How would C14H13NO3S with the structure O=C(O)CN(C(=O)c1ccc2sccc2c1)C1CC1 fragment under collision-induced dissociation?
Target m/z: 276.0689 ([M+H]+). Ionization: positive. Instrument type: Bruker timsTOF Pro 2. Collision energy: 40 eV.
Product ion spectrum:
201.0429 | 6; 161.0070 | 100; 133.0142 | 7; 133.0107 | 37
